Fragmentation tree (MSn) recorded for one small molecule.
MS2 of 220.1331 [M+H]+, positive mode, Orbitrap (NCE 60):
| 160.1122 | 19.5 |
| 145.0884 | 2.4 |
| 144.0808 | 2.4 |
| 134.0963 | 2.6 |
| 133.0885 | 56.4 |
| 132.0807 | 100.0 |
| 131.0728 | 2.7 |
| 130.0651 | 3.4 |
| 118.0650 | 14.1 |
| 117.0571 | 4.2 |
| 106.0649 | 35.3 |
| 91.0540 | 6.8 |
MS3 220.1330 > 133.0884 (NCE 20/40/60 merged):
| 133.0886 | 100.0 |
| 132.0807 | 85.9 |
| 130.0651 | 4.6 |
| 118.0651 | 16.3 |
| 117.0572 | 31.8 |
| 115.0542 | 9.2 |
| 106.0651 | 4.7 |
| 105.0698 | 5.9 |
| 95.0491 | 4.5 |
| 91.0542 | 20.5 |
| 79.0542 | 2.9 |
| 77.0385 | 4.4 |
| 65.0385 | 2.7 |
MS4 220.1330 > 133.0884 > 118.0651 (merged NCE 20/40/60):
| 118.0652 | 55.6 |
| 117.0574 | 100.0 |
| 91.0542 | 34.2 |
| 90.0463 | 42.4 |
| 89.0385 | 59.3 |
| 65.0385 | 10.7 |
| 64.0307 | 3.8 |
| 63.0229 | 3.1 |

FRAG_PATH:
C13H18NO2+ -(C4H7O2)-> C9H11N+ -(CH3)-> C8H8N+
{"formula": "C13H17NO2", "smiles": "CC(CC(=O)O)N1CCCc2ccccc21"}
